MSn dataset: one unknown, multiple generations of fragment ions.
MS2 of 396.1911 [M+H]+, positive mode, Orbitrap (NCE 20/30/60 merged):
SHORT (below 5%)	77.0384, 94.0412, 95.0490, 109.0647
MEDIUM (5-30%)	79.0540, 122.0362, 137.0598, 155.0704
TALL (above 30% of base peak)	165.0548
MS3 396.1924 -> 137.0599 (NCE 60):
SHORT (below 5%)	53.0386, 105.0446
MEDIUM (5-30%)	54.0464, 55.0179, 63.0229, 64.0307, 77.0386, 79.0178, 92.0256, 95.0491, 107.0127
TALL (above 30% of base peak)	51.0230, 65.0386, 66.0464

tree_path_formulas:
C22H26N3O4+ -(C14H17N3O2)-> C8H9O2+
1. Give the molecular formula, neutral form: C22H25N3O4
2. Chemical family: Organoheterocyclic compounds > Diazinanes > Piperazines
3. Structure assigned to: vesnarinone
4. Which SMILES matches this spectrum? COc1ccc(C(=O)N2CCN(c3ccc4c(c3)CCC(=O)N4)CC2)cc1OC
